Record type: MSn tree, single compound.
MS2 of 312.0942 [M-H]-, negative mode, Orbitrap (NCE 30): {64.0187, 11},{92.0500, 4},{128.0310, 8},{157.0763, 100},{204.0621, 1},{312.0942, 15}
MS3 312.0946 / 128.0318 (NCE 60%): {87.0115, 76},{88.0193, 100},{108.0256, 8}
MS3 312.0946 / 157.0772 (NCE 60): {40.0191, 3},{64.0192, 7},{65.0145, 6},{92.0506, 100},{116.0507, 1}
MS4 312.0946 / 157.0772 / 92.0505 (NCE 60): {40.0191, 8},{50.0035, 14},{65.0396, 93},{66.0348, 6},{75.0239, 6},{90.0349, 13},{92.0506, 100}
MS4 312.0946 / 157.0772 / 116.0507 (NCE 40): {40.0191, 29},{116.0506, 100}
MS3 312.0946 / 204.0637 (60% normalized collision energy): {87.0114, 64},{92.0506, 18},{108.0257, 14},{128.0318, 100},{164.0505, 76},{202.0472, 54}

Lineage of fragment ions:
C17H12F2N3O-, minus C11H8N2O gives C6H4F2N-
C17H12F2N3O-, minus C7H3F2NO gives C10H9N2-, minus C4H3N gives C6H6N-
C17H12F2N3O-, minus C7H3F2NO gives C10H9N2-, minus C2H3N gives C8H6N-
1. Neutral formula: C17H13F2N3O
2. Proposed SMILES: Cc1c(C(=O)Nc2cc(F)cc(F)c2)cnn1-c1ccccc1
